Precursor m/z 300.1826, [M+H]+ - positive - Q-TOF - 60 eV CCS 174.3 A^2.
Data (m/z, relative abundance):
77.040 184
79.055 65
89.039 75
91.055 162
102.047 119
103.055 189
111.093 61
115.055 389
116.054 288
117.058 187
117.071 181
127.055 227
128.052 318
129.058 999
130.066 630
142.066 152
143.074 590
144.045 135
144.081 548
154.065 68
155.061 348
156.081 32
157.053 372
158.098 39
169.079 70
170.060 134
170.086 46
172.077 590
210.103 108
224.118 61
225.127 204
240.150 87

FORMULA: C16H21N5O
FRAGMENTS: 155.061 C10H7N2+, 111.093 C6H11N2+, 103.055 C8H7+, 91.055 C7H7+, 89.039 C7H5+, 79.055 C6H7+, 77.040 C6H5+
DIAGNOSTIC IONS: 91.055 = benzyl/tropylium, 77.040 = phenyl
SMILES: n1(-c2ccccc2CC)cc(C(=O)N(C)C2CN(C)C2)nn1
